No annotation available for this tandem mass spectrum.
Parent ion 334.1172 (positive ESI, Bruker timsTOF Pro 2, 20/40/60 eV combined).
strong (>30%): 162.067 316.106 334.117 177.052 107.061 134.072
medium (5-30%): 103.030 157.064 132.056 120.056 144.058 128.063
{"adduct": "[M+H]+", "formula": "C17H14F3N3O", "smiles": "N#Cc1cccnc1N1CC(O)CC1c1cccc(C(F)(F)F)c1"}
